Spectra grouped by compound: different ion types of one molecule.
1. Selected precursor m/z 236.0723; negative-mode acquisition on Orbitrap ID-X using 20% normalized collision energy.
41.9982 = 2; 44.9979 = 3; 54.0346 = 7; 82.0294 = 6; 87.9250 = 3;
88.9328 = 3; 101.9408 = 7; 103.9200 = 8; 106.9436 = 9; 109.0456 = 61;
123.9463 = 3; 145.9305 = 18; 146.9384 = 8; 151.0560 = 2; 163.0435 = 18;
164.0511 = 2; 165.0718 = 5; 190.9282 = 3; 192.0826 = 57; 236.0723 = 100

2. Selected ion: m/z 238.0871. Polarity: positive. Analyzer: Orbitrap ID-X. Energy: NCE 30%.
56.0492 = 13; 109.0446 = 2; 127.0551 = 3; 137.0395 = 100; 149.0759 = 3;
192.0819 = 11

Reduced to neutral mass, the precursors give 237.0796 from 236.0723 as [M-H]-; 237.0798 from 238.0871 as [M+H]+.
Formula: C12H12FNO3
Fragments: from the [M-H]- precursor, 192.0826 C11H11FNO-, 163.0435 C9H6FNO-, 109.0456 C7H6F-, 82.0294 C4H4NO-, 54.0346 C3H4N-
Smiles: Cc1cc(F)cc(C(=O)NC2(C(=O)O)CC2)c1
